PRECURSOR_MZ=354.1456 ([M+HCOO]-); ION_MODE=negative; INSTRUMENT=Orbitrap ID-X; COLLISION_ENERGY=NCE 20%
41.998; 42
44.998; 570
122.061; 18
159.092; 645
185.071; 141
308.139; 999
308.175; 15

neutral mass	309.1477
candidate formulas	C15H23ClF3N (+0.9 ppm), C18H19N3O2 (-1.1 ppm), C9H21FN7O2P (-1.4 ppm), C11H19N9S (-3.3 ppm), C12H25Cl2N5 (-4.2 ppm); 14 CHNOPSFCl formulas within 5 ppm
formula	C18H19N3O2
fragments	308.139 C18H18N3O2-; 41.998 CNO-
neutral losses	CH2O2 (formic acid from the adduct) to 308.139
diagnostic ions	41.998 = cyanate
smiles	c1ccc(NC(=O)NCCc2c[nH]c3ccccc23)c(OC)c1
